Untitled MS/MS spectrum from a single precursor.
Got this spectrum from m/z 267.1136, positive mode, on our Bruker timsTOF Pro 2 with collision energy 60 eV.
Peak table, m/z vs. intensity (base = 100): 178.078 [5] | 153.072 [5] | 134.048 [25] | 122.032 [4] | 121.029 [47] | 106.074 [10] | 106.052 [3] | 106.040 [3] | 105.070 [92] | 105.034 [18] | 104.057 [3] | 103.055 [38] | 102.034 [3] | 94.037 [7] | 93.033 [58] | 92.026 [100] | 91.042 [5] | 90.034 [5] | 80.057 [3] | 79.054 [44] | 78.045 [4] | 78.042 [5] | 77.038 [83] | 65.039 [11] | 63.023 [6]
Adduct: [M+H]+
Neutral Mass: 266.1055
Precursor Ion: C16H15N2O2+
Fragments: 105.070 C8H9+, 92.026 C6H4O+, 77.038 C6H5+
Diagnostic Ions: 77.038 = phenyl
Formula: C16H14N2O2
Rdbe: 11
Groups: benzene ring
Smiles: c1cccc(COc2cccc(-c3nnco3)c2)c1C
